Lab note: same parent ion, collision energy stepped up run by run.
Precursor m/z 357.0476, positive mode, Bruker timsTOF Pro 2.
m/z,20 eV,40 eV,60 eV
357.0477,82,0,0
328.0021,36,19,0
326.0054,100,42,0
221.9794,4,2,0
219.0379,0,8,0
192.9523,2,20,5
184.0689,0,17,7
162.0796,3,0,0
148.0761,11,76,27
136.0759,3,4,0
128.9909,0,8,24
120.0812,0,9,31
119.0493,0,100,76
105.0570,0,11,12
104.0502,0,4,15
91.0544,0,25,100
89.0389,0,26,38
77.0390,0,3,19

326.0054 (C14H10ClFNO3S+) rules the low-energy spectrum, and 91.0544 (C7H7+) rules the high-energy one.
Question: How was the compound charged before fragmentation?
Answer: [M+H]+
Question: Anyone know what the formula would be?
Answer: C15H14ClFN2O3S
Question: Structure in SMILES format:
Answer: CNC(=O)c1cccc(CNS(=O)(=O)c2cccc(Cl)c2F)c1
